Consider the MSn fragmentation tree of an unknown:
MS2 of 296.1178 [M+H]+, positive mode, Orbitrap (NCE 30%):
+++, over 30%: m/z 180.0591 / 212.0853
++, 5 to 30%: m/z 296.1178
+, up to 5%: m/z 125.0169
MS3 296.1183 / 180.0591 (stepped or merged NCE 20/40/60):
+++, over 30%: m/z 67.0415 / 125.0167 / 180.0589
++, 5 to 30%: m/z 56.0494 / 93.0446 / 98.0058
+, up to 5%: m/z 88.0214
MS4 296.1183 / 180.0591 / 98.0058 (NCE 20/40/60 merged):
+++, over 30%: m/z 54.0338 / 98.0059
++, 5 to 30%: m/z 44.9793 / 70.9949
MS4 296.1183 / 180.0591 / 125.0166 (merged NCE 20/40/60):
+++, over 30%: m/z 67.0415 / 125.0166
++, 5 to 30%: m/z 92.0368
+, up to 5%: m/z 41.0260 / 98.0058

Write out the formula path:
C12H18N5O2S+, minus C4H8N2O2 gives C8H10N3S+, minus C4H6N2 gives C4H4NS+
C12H18N5O2S+, minus C4H8N2O2 gives C8H10N3S+, minus C3H5N gives C5H5N2S+
Question: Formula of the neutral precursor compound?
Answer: C12H17N5O2S
Question: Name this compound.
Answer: 2-[(2R,4S)-1-(3-ethyl-1,2,4-thiadiazol-5-yl)-4-methoxypyrrolidin-2-yl]-5-methyl-1,3,4-oxadiazole
Question: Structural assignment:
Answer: CCc1nsc(N2CC(OC)CC2c2nnc(C)o2)n1
